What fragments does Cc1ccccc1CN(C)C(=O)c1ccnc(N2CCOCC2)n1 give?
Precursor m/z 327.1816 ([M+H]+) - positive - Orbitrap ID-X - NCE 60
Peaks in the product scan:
- (79.0539 13) C6H7+
- (95.0488 6)
- (103.0539 8) C8H7+
- (105.0695 100) C8H9+
